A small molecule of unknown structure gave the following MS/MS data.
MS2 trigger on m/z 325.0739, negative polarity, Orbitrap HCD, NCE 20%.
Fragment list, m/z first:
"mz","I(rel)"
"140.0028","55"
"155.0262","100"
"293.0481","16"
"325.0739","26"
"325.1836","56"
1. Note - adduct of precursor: [M-H]-
2. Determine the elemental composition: C18H15ClN2O2
3. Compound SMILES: COc1ccc(Cl)cc1CC(=O)Nc1cncc2ccccc12
